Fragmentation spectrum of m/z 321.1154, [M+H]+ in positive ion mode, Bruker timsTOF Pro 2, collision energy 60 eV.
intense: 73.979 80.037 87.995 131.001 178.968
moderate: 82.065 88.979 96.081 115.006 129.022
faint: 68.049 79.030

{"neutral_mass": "320.1074", "precursor_ion": "C12H22ClN4O2S+", "formula": "C12H21ClN4O2S", "groups": "tertiary amine, sulfonamide, pyrazole, aryl chloride", "smiles": "CN(C)C1CCCN(S(=O)(=O)c2c(Cl)cnn2C)CC1"}
